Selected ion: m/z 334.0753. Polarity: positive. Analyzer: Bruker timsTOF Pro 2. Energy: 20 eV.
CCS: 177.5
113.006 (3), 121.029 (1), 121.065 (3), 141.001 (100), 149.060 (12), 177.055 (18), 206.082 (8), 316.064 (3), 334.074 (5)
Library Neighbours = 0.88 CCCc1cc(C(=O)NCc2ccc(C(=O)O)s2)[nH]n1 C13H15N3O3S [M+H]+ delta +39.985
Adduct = [M+H]+
Formula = C16H15NO5S
Smiles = CC1Oc2ccccc2OC1C(=O)NCc1ccc(C(=O)O)s1
